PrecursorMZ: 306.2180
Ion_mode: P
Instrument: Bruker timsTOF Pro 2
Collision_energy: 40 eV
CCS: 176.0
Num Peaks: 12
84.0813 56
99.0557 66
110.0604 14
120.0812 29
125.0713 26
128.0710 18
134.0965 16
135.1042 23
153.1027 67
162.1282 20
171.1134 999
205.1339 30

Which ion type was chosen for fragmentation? [M+H]+
State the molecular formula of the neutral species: C17H27N3O2
Proposed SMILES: CCN(CCNC(=O)N1CCC(O)CC1)c1ccccc1C
Proposed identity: N-{2-[ethyl(2-methylphenyl)amino]ethyl}-4-hydroxypiperidine-1-carboxamide
